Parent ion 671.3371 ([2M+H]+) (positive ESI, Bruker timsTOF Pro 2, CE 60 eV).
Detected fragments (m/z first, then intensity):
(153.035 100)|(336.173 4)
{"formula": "C17H22FN3O3", "fragments": "153.035 C8H6FO2+", "groups": "amide; methoxy; urea; benzene ring; piperidine; aryl fluoride", "smiles": "COc1ccc(C(=O)N2CCC3C(C2)NC(=O)N3C(C)C)c(F)c1", "name": "(3aR,7aS)-5-(2-fluoro-4-methoxybenzoyl)-1-(propan-2-yl)-octahydro-1H-imidazo[4,5-c]pyridin-2-one"}
